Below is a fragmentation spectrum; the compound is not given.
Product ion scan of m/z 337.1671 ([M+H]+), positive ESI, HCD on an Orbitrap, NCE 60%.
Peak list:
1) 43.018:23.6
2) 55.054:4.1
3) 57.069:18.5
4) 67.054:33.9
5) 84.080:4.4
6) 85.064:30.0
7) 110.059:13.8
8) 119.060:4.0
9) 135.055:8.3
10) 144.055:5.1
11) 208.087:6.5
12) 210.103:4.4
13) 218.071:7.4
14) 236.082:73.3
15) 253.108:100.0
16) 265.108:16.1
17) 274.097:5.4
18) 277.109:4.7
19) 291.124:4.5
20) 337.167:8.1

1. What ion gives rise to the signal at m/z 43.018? C2H3O+
2. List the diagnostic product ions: 57.069 = butyl cation
3. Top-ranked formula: C19H20N4O2
4. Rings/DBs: 12
5. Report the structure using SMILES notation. Oc1cccc(Nc2nc(NCC3CCCO3)c3ccccc3n2)c1
6. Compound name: GNF-Pf-2034
